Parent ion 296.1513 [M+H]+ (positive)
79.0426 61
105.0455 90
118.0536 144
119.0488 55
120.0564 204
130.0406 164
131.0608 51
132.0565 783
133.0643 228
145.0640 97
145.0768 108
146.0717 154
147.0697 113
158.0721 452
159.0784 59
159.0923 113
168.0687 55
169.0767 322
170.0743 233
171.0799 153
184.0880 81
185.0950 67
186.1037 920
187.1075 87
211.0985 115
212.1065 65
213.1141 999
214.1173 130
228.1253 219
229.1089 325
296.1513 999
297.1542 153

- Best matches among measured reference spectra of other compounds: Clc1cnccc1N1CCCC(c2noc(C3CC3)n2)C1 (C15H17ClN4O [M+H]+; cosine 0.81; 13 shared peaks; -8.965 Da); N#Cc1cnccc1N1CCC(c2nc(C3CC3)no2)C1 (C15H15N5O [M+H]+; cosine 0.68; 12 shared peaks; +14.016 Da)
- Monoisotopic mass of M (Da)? 295.1433
- State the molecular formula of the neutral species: C16H17N5O
- Annotate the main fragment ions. 229.1089 C12H13N4O+; 228.1253 C12H14N5+; 213.1141 C12H13N4+; 186.1037 C11H12N3+; 169.0767 C11H9N2+; 158.0721 C9H8N3+; 132.0565 C7H6N3+; 120.0564 C6H6N3+
- Molecular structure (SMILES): N#Cc1cnccc1N1CCCC(c2noc(C3CC3)n2)C1
- Which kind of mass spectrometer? Bruker timsTOF Pro 2
- CE: 40 eV
- CCS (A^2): 172.8
